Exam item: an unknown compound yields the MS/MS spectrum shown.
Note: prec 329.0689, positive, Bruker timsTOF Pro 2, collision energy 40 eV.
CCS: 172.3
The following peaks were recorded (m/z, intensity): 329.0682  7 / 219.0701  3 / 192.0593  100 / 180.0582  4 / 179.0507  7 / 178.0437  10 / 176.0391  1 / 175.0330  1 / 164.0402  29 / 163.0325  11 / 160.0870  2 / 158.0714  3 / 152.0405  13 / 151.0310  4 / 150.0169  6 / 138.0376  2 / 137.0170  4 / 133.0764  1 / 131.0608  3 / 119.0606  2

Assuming [M+H]+, subtracting the adduct gives 329.0689 - 1.0073 = 328.0616 Da for the neutral.
Of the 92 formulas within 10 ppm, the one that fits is C13H11F3N4OS (+3.2 ppm, RDBE 9).
Reading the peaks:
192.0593 C9H10N3S+, loss of C4H2F3NO
178.0437 C8H8N3S+, loss of C5H4F3NO
164.0402 C8H8N2S+, loss of C5H4F3N2O
163.0325 C8H7N2S+, loss of C5H5F3N2O
150.0169 C5H3F3NO+, loss of C8H9N3S
Record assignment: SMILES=Cc1sc2ncnc(NCc3cc(C(F)(F)F)on3)c2c1C; formula=C13H11F3N4OS
